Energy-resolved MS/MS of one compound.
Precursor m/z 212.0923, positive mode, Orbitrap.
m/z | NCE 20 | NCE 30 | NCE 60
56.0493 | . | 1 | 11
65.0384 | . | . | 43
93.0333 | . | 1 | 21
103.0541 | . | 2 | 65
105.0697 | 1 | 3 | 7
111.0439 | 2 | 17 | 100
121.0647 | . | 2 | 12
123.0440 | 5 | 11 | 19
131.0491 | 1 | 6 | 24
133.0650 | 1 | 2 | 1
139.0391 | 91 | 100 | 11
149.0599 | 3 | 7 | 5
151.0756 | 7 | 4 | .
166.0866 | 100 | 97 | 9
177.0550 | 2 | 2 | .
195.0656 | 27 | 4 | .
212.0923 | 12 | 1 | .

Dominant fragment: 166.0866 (C9H12NO2+) at low energy, 111.0439 (C6H7O2+) at high energy.
Question: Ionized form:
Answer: [M+H]+
Question: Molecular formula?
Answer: C10H13NO4
Question: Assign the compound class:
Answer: Phenylpropanoids and polyketides > Phenylpropanoic acids
Question: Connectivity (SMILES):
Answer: CC(N)(Cc1ccc(O)c(O)c1)C(=O)O
Question: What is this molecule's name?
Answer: methyldopa
